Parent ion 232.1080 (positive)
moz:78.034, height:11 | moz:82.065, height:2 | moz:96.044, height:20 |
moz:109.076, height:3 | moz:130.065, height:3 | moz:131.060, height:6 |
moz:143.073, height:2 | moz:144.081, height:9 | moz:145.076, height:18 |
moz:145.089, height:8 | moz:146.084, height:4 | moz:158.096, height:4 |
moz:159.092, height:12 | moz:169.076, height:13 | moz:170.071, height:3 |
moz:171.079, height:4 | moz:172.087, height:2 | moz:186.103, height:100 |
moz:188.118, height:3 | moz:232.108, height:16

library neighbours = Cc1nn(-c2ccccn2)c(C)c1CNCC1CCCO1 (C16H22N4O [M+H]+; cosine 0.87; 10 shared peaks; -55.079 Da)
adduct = [M+H]+
neutral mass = 231.1008
formula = C12H13N3O2
precursor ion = C12H14N3O2+
neutral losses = CH2O2 (formic acid (or H2O + CO)) to 186.103
groups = carboxylic acid, pyridine, pyrazole
smiles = Cc1nn(-c2ccccn2)c(C)c1CC(=O)O
instrument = Orbitrap ID-X
collision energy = NCE 45%
